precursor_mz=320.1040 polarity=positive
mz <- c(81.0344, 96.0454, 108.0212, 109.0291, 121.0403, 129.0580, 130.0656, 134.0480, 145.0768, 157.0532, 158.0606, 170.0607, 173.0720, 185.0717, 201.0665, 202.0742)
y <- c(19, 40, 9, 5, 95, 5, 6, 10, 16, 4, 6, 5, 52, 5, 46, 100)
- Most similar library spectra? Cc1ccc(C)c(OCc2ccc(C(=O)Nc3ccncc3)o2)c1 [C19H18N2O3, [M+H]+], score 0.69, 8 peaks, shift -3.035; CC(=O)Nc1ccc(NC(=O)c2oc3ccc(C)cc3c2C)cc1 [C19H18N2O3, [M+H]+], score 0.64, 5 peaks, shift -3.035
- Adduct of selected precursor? [M+H]+
- MolecularFormula: C18H13N3O3
- Determine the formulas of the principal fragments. 202.0742 C11H10N2O2+, 173.0720 C10H9N2O+, 121.0403 C6H5N2O+
- What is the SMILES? O=C(Nc1ccncc1)c1occc1COc1cccc(C#N)c1
- Which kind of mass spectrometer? Bruker timsTOF Pro 2
- Which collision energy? 40 eV
- CCS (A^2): 171.7
